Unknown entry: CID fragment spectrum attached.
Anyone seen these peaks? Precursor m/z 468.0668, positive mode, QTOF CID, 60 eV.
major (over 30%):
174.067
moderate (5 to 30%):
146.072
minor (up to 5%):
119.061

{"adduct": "[M+H]+", "neutral_mass": "467.0586", "precursor_ion": "C19H20Cl2N5O3S+", "fragments": "174.067 C9H8N3O+; 146.072 C8H8N3+", "formula": "C19H19Cl2N5O3S", "rdbe": "12", "groups": "amide, sulfonamide, benzene ring, piperazine, pyrazole, pyrimidine, aryl chloride", "smiles": "Cc1cc(C)n2ncc(C(=O)N3CCN(S(=O)(=O)c4c(Cl)cccc4Cl)CC3)c2n1"}
